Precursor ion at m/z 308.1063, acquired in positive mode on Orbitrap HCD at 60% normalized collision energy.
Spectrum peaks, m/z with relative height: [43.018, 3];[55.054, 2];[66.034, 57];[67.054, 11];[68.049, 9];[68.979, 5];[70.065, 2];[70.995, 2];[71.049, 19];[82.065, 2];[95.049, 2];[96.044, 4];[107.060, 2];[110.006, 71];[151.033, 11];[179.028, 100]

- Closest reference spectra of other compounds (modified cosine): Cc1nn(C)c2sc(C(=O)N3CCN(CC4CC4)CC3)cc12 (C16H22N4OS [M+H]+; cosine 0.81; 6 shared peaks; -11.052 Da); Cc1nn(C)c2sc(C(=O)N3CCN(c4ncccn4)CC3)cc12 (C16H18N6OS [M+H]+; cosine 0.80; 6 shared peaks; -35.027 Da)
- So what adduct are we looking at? [M+H]+
- Formulas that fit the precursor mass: C14H17N3O3S (-0.1 ppm), C10H21F3NO2PS (+2.4 ppm), C11H15F2N3O5 (+3.4 ppm), C7H20ClFN5O3P (+4.5 ppm); 25 CHNOPSFCl formulas within 5 ppm
- Elemental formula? C14H17N3O3S
- Fragment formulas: 179.028 C8H7N2OS+, 151.033 C7H7N2S+, 96.044 C5H6NO+, 71.049 C4H7O+, 68.049 C4H6N+, 67.054 C5H7+, 66.034 C4H4N+
- Connectivity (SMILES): Cc1nn(C)c2sc(C(=O)N3CCC(CC(=O)O)C3)cc12
